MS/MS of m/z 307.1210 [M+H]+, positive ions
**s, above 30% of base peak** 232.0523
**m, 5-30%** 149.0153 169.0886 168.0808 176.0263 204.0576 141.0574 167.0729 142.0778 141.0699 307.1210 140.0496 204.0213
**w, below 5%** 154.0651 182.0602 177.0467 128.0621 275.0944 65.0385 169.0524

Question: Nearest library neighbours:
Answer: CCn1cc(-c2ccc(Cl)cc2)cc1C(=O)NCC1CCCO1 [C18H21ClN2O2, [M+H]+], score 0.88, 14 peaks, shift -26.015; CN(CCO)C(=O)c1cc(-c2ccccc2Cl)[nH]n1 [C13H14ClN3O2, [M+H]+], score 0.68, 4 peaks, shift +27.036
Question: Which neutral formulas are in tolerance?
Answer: C16H19ClN2O2 (+0.7 ppm), C13H20ClFN2O3 (-3.0 ppm), C11H20Cl2N6 (+3.5 ppm), C10H20F2O8 (+3.6 ppm), C14H23FO2S2 (+4.5 ppm); 22 CHNOPSFCl formulas within 5 ppm
Question: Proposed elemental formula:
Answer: C16H19ClN2O2
Question: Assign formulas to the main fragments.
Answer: 232.0523 C13H11ClNO+, 204.0576 C12H11ClN+, 176.0263 C10H7ClN+, 169.0886 C12H11N+, 168.0808 C12H10N+
Question: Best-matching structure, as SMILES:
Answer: CCn1cc(-c2ccc(Cl)cc2)cc1C(=O)NCCOC
Question: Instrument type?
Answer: Orbitrap ID-X, MSn scans merged into one pseudo-MS2
Question: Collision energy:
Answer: merged NCE 15/20/40/60
